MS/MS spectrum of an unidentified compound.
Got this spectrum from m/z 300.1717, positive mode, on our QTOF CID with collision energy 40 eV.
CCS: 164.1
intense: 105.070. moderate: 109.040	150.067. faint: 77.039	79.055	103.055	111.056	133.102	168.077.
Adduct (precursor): [M+H]+
Exact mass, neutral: 299.1634
Elemental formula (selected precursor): C17H22N3O2+
Main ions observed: 150.067 C7H8N3O+, 133.102 C10H13+, 109.040 C5H5N2O+, 105.070 C8H9+
Calculated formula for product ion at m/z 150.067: C7H8N3O+
Neutral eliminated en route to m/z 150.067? C10H14O
Any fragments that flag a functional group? 77.039 = phenyl
State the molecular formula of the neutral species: C17H21N3O2
Rings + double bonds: 9
Functional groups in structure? amide, methoxy, benzene ring, pyrimidine
Compound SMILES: COc1nccc(C(=O)N(C)C(C)Cc2ccc(C)cc2)n1
Record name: 2-methoxy-N-methyl-N-[1-(4-methylphenyl)propan-2-yl]pyrimidine-4-carboxamide
